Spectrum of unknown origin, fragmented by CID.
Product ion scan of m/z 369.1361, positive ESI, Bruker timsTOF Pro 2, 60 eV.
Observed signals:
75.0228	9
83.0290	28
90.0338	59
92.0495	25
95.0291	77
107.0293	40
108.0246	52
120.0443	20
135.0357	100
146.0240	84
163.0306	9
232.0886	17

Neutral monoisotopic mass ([M+H]+): 369.1361 - 1.0073 = 368.1288 Da
Q: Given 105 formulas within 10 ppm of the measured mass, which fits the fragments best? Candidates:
C12H17FN10OS -0.9 ppm, 100%
C19H17FN4O3 +1.0 ppm, 100%
C16H18F2N4O4 -2.1 ppm, 100%
C14H18ClFN8O +3.3 ppm, 100%
C17H22FN2O4P -3.5 ppm, 100%
C19H17FN4O3 and C16H18F2N4O4 explain the fragments about equally well. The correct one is C19H17FN4O3 (+1.0 ppm, RDBE 13).
Assigned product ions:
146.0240 C8H4NO2+, loss of C11H14FN3O
120.0443 C7H6NO+, loss of C12H12FN3O2
95.0291 C6H4F+, loss of C13H14N4O3
92.0495 C6H6N+, loss of C13H12FN3O3
90.0338 C6H4N+, loss of C13H14FN3O3
Annotation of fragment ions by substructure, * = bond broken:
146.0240 *C(=O)Nc1ccccc1C(*)=O
95.0291 *c1cccc(F)c1
92.0495 *Nc1ccccc1*
90.0338 *Nc1ccccc1*
Everything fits CC(C)c1nc(C(=O)Nc2ccccc2C(=O)O)nn1-c1cccc(F)c1, a C19H17FN4O3 molecule.
